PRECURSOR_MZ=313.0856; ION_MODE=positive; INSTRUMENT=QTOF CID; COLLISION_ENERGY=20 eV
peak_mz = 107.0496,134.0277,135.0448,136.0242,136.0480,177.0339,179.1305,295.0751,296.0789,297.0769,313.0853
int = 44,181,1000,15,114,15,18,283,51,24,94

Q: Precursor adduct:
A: [M+H]+
Q: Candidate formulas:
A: C13H16N2O5S (+1.1 ppm), C11H18F2N2O2S2 (+1.8 ppm), C16H21ClS2 (+3.2 ppm), C15H17ClO5 (+6.0 ppm), C12H19Cl2FN2O2 (-7.8 ppm); 70 CHNOPSFCl formulas within 10 ppm
Q: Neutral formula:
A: C13H16N2O5S
Q: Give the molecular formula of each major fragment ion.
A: 295.0751 C13H15N2O4S+; 135.0448 C8H7O2+; 134.0277 C4H8NO2S+; 107.0496 C7H7O+
Q: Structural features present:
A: carboxylic acid; amide; sulfonamide; benzene ring
Q: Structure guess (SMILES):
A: O=C(CN1CCCS1(=O)=O)NCc1ccc(C(=O)O)cc1
